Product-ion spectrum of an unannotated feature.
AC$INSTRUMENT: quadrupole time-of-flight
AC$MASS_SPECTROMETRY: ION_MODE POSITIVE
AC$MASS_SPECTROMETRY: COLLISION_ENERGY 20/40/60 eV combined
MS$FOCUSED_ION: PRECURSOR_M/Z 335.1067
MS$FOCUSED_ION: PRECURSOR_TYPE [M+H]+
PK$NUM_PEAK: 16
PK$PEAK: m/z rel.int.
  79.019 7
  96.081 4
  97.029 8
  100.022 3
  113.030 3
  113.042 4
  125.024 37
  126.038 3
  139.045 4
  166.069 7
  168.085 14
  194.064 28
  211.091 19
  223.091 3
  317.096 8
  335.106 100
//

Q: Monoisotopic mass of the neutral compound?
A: 334.0987
Q: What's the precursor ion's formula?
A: C16H19N2O4S+
Q: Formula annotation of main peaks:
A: 317.096 C16H17N2O3S+; 211.091 C10H15N2OS+; 194.064 C10H12NOS+; 168.085 C9H14NS+; 125.024 C6H5O3+
Q: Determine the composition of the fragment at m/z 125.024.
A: C6H5O3+
Q: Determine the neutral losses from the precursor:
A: H2O (water) to 317.096
Q: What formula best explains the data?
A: C16H18N2O4S
Q: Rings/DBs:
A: 9
Q: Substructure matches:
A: carboxylic acid; amide; furan; thiazole
Q: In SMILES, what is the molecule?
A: Cc1nc(C2CCCC2)sc1C(=O)NCc1ccc(C(=O)O)o1
